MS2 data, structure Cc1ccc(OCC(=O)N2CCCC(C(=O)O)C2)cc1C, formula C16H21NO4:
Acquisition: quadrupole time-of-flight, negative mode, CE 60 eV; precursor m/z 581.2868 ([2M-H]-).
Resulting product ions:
large:
121.0644 [C8H9O-] 128.0715 [C6H10NO2-] 178.0858 188.1449 [C13H18N-]
medium:
119.0519 [C8H7O-] 122.0742 [C8H10O-] 179.0970 [C10H13NO2-] 188.1383 290.1377
small:
120.0816 [C8H10N-]
Ion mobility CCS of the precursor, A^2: 234.1
